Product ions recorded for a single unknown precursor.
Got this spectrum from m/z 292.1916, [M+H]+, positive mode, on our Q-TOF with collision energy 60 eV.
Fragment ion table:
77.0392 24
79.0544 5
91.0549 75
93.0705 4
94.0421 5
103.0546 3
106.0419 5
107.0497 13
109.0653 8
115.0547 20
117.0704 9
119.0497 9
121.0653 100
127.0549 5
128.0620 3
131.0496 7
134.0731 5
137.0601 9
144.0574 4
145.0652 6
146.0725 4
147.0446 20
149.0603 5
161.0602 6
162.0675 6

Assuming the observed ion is [M+H]+, M is 292.1916 - 1.0073 = 291.1843 Da.
At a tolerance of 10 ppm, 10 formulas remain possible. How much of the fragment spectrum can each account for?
C17H25NO3 +3.0 ppm, 95%
C15H22FN5 -5.5 ppm, 41%
C12H26ClN5O +6.0 ppm, 13%
C11H26N5O2P +6.6 ppm, 40%
C10H22FN7O2 +8.3 ppm, 12%
C15H22FN5 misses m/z 147.0446; C17H25NO3 gets it as C9H7O2+.
Fragment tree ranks C17H25NO3 first (+3.0 ppm, RDBE 6).
So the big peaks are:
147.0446 C9H7O2+, loss of C8H19NO
121.0653 C8H9O+, loss of C9H17NO2
115.0547 C9H7+, loss of C8H19NO3
91.0549 C7H7+, loss of C10H19NO3; benzyl/tropylium
77.0392 C6H5+, loss of C11H21NO3; phenyl
Annotated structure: (1r,4r)-4-[(7-methoxy-2,3,4,5-tetrahydro-1-benzoxepin-5-yl)amino]cyclohexan-1-ol (C17H25NO3), COc1ccc2c(c1)C(NC1CCC(O)CC1)CCCO2
